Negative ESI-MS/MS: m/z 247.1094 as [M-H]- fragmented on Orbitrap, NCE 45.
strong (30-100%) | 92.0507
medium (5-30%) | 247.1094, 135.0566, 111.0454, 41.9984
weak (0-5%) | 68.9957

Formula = C13H16N2O3
Precursor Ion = C13H15N2O3-
Diagnostic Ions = 41.9984 = cyanate
Smiles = Cc1ccc(C(=O)NC2CCC(C(=O)O)C2)cn1
